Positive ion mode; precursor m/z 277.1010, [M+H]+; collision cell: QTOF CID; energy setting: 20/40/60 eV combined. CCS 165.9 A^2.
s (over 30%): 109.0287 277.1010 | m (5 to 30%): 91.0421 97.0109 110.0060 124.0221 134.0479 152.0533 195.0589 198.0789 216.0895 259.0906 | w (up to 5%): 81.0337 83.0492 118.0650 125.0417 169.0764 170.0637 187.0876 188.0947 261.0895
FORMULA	C14H16N2O2S
SMILES	C(C)SCc1ccnc(NC(=O)c2occc2C)c1
NAME	N-{4-[(ethylsulfanyl)methyl]pyridin-2-yl}-3-methylfuran-2-carboxamide
